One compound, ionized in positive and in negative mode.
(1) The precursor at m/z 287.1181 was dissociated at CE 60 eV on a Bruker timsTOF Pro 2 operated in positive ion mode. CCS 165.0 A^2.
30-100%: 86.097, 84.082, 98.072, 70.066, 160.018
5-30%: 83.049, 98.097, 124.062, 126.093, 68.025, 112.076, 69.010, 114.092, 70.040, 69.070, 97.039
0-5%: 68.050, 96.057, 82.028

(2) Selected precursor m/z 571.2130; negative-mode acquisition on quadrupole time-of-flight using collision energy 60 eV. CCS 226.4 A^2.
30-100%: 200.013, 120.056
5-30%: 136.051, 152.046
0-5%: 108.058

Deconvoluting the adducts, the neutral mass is 286.1108 from 287.1181 as [M+H]+; 286.1101 from 571.2130 as [2M-H]-.
FORMULA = C11H18N4O3S
FRAGMENTS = from the [M+H]+ precursor, 160.018 C4H6N3O2S+; 98.072 C4H8N3+; 86.097 C5H12N+; 84.082 C5H10N+; 70.066 C4H8N+
SMILES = CCc1nnc(S(=O)(=O)CC(=O)N2CCCCC2)[nH]1
